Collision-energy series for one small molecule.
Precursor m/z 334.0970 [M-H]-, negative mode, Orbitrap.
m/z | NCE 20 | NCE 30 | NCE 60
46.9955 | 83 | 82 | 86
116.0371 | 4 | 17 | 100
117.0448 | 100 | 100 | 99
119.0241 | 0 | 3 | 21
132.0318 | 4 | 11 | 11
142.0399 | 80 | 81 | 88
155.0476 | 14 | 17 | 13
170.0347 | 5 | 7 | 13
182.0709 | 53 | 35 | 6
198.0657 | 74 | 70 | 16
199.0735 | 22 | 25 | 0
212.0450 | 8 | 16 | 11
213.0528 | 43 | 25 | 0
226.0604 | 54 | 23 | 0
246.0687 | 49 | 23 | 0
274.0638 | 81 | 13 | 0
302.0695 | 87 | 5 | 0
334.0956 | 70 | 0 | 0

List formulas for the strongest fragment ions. 302.0695 C13H12N5O2S-, 46.9955 CH3S-
Suggest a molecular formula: C14H17N5O3S
Candidate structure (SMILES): COC(=O)C(CCSC)NC(=O)c1cccc(-n2cnnn2)c1
